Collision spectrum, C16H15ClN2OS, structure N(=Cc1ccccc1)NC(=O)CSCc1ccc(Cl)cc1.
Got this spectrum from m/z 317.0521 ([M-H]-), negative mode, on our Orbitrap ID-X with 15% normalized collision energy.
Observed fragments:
58.0292:3[C2H4NO-] 91.0546:7[C7H7-] 119.0607:100[C7H7N2-] 161.0711:24[C9H9N2O-] 283.0633:13 317.0509:27[C16H14ClN2OS-]
